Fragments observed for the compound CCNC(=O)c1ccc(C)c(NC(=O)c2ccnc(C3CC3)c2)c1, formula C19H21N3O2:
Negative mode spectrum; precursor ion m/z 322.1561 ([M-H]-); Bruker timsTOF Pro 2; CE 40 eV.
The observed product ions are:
strong (>30%): 118.066 132.045 203.083 304.147
medium (5-30%): 232.101 233.110 276.116 322.157
weak (<5%): 106.066 116.051 175.051 223.123 288.115 294.161
CCS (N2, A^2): 189.4
